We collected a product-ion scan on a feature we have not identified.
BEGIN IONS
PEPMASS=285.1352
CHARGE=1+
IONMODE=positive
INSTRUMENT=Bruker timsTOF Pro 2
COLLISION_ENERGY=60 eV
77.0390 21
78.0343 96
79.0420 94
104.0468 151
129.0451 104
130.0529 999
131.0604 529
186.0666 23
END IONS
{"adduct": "[M+H]+", "formula": "C15H16N4O2", "smiles": "O=C(CNC(=O)c1ccc2cnccc2n1)NCC1CC1"}
